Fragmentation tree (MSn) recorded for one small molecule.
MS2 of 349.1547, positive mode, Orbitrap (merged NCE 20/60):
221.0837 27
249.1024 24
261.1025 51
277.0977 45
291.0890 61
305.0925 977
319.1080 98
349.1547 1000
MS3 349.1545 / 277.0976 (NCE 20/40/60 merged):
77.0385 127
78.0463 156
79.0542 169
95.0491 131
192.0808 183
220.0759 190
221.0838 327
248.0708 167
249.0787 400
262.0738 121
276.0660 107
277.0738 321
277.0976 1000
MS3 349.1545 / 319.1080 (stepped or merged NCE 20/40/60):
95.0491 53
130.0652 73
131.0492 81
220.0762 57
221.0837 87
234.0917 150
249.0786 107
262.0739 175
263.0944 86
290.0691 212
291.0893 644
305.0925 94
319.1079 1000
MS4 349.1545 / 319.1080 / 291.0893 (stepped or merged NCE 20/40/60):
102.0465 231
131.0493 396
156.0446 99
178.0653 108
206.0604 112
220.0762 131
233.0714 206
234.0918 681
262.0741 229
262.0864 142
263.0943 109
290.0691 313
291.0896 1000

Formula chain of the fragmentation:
C21H21N2O3+, minus C4H8O gives C17H13N2O2+
C21H21N2O3+, minus C2H6 gives C19H15N2O3+, minus CH2N gives C18H13NO3+
ADDUCT: [M+H]+
FORMULA: C21H20N2O3
SMILES: CCN(CC)c1ccc2cc(-c3nc4cc(C)ccc4o3)c(=O)oc2c1
